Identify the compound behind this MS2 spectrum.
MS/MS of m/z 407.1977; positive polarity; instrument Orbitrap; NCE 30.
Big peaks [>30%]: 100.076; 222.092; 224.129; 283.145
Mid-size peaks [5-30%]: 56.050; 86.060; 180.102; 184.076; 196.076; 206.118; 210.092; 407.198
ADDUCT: [M+H]+
FORMULA: C24H26N2O4
SMILES: C(O)(CNCCOc1ccccc1OC)COc1cccc2[nH]c3ccccc3c12
NAME: carvedilol
